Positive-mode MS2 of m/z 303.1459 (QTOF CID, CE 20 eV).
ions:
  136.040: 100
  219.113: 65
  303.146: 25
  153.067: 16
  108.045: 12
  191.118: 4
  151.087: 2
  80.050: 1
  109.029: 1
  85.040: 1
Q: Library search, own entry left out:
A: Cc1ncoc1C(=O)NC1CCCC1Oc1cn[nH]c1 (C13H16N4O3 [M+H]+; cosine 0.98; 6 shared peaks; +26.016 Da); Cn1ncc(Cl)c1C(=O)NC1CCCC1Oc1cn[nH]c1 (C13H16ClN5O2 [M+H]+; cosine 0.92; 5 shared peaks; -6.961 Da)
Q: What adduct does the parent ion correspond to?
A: [M+H]+
Q: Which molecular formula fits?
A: C15H18N4O3
Q: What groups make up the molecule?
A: amide; pyrazole
Q: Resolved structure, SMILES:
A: c1[nH]ncc1OC1CCCC1NC(=O)c1ocnc1C1CC1
